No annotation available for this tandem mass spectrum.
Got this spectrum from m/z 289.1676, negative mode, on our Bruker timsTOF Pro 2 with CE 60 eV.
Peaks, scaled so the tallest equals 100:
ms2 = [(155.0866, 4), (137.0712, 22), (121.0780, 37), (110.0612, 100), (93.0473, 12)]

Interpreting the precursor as [M-H]- gives M = 289.1676 + 1.0073, i.e. 290.1749 Da.
Even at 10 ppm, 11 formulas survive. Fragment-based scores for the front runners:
C8H22N10S -0.3 ppm, 98%
C15H22N4O2 +2.1 ppm, 100%
C8H19FN10O +7.4 ppm, 100%
The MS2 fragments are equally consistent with C15H22N4O2 and with C8H19FN10O; C15H22N4O2 is the formula (+2.1 ppm, RDBE 7).
Proposed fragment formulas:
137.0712 C7H9N2O-, loss of C8H12N2O
121.0780 C7H9N2-, loss of C8H12N2O2
110.0612 C6H8NO-, loss of C9H13N3O
93.0473 C5H5N2-, loss of C10H16N2O2
With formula C15H22N4O2, the structure that explains the spectrum is CC1CC(=O)NC(C(=O)NCc2[nH]nc3c2CCCC3)C1.
